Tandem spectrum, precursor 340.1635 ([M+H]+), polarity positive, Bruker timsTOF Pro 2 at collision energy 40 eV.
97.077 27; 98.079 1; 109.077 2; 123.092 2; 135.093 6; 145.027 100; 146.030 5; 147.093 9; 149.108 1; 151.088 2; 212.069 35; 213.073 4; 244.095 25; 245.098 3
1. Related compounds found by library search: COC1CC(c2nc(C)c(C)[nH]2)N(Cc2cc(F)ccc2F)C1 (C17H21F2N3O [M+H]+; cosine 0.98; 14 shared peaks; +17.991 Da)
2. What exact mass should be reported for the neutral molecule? 339.1558
3. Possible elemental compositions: C12H26N3O6P (+0.9 ppm), C17H20F3N3O (+1.1 ppm), C10H17F4N9 (+5.7 ppm); 45 CHNOPSFCl formulas within 10 ppm
4. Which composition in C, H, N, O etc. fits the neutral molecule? C17H20F3N3O
5. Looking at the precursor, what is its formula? C17H21F3N3O+
6. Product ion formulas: 212.069 C11H9F3N+; 145.027 C7H4F3+; 97.077 C5H9N2+
7. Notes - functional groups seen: methoxy; tertiary amine; benzene ring; pyrrolidine; imidazole; aryl fluoride
8. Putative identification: 2-[(2S,4R)-4-methoxy-1-[(2,4,5-trifluorophenyl)methyl]pyrrolidin-2-yl]-4,5-dimethyl-1H-imidazole
9. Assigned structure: COC1CC(c2nc(C)c(C)[nH]2)N(Cc2cc(F)c(F)cc2F)C1
